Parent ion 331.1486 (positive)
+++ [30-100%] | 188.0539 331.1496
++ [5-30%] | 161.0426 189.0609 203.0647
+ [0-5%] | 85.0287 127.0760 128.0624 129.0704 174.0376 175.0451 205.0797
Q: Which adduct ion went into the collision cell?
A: [M+H]+
Q: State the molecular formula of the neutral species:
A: C18H22N2O2S
Q: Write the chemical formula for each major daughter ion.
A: 203.0647 C11H11N2S+, 189.0609 C11H11NS+, 188.0539 C11H10NS+, 174.0376 C10H8NS+, 127.0760 C7H11O2+
Q: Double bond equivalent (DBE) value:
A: 9
Q: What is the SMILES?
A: Cc1ncsc1-c1ccc(CNC(=O)CCC2CCCO2)cc1
Q: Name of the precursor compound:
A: N-{[4-(4-methyl-1,3-thiazol-5-yl)phenyl]methyl}-3-(oxolan-2-yl)propanamide
Q: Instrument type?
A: Bruker timsTOF Pro 2
Q: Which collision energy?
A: stepped 20/40/60 eV
Q: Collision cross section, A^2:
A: 192.6
